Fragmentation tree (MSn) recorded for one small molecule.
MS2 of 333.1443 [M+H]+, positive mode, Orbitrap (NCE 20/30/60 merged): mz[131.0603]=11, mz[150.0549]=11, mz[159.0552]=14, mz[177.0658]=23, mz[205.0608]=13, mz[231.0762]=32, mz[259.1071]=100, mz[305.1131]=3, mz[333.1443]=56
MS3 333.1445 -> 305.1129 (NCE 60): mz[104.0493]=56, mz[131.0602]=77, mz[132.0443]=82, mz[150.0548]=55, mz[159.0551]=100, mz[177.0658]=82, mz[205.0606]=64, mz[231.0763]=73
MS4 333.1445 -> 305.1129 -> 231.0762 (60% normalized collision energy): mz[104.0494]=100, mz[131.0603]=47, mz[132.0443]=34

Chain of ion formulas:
C17H21N2O5+ -(C2H4)-> C15H17N2O5+ -(C3H6O2)-> C12H11N2O3+
Question: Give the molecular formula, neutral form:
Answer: C17H20N2O5
Question: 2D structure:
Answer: CCOC(=O)C(CC)c1cc2n(c(=O)c1C#N)CCC21OCCO1
